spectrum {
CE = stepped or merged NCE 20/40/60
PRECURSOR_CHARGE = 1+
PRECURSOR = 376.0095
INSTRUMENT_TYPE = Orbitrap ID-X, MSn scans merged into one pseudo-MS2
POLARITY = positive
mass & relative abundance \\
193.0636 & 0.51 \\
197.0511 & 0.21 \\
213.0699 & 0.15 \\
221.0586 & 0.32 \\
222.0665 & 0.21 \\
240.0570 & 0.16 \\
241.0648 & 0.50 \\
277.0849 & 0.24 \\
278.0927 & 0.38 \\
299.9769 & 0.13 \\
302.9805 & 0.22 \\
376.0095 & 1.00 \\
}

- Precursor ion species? [M+H]+
- Exact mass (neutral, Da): 375.0019
- What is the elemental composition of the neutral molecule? C16H11BrFN3O2
- What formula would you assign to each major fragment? 299.9769 C13H7BrN3O+, 278.0927 C16H12N3O2+, 277.0849 C16H11N3O2+, 240.0570 C13H7FN3O+
- m/z 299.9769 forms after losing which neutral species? C3H5FO
- Substructures: aniline nitrogen, benzene ring, pyrimidine, aryl fluoride, aryl bromide
- Top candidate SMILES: Fc1c(Br)cccc1Nc1ncnc2cc3c(cc12)OCCO3
